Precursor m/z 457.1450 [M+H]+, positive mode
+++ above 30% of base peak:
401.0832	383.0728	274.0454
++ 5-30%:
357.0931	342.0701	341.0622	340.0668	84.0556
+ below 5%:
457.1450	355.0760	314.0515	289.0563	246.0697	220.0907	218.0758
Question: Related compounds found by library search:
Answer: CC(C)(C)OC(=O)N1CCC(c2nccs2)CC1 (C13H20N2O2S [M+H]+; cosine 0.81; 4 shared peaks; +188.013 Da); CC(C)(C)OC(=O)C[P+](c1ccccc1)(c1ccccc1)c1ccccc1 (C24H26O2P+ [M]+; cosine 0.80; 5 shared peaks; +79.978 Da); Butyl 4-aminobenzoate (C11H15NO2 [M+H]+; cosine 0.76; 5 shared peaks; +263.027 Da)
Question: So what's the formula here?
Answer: C23H25ClN4O2S
Question: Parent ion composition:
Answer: C23H26ClN4O2S+
Question: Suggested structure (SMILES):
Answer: c12c(sc(C)c1C)-n1c(C)nnc1C(CC(=O)OC(C)(C)C)N=C2c1ccc(Cl)cc1
Question: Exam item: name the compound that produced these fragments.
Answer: (-)-JQ1
Question: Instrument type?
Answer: Orbitrap ID-X
Question: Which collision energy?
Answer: 30% (normalized)
